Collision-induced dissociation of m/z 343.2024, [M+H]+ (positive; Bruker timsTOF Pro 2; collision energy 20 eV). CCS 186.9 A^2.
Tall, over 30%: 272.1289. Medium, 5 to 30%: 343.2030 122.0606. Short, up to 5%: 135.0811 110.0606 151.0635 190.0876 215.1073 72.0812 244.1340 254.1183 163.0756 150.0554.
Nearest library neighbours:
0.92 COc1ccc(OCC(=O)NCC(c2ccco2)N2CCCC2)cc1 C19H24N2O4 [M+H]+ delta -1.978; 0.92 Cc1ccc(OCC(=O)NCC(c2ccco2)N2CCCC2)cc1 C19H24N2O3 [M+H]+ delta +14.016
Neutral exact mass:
342.1943
Composition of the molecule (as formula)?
C20H26N2O3
Which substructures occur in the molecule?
amide, tertiary amine, benzene ring, pyrrolidine, furan
Best-matching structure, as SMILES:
Cc1cccc(OCC(=O)NCC(c2ccco2)N2CCCC2)c1C
